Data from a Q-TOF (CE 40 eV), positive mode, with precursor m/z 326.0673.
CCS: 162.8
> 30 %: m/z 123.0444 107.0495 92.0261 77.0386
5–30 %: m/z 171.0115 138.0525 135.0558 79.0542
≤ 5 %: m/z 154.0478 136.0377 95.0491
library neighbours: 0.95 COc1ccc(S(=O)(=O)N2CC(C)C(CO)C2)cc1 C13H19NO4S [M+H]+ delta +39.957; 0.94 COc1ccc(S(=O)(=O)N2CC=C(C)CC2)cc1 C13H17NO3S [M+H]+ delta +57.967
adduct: [M+H]+
formula: C12H14F3NO4S
groups: alcohol, methoxy, sulfonamide, benzene ring, pyrrolidine, trifluoromethyl
smiles: FC(F)(F)C1(O)CCN(S(=O)(=O)c2ccc(OC)cc2)C1
name: 1-(4-methoxybenzenesulfonyl)-3-(trifluoromethyl)pyrrolidin-3-ol
